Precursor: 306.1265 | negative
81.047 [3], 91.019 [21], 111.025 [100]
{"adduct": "[M-H]-", "candidate_formulas": "C15H18FN3O3 (+1.8 ppm), C9H19FN7O2P (+5.2 ppm), C8H21N9S2 (-7.7 ppm); 32 CHNOPSFCl formulas within 10 ppm", "formula": "C15H18FN3O3", "smiles": "Cc1cnn(CC(=O)NCC(O)COc2ccc(F)cc2)c1", "instrument": "Bruker timsTOF Pro 2", "collision_energy": "60 eV", "ccs": "173.2"}
